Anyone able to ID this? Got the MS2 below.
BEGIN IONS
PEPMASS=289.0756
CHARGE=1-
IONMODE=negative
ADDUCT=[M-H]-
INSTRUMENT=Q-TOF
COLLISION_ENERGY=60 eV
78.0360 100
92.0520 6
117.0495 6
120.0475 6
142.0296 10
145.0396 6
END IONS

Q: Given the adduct [M-H]-, what is the neutral mass? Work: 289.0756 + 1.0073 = 290.0829 Da.
formula_candidates=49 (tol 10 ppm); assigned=C15H15ClN2O2; error=+2.3 ppm; rdbe=9
So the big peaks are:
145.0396 C8H5N2O-, loss of C7H9ClO
142.0296 C9H4NO-, loss of C6H10ClNO
78.0360 C5H4N-, loss of C10H10ClNO2
Possible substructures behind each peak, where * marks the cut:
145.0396 *CC(*)NC(=O)c1cccnc1
78.0360 *c1cccnc1
Which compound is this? N-[1-(4-chlorophenyl)-2-methoxyethyl]pyridine-3-carboxamide, C15H15ClN2O2, SMILES COCC(NC(=O)c1cccnc1)c1ccc(Cl)cc1.
